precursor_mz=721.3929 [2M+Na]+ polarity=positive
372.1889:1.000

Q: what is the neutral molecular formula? C18H27N3O4. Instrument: Bruker timsTOF Pro 2. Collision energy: 40 eV. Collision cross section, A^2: 272.1.
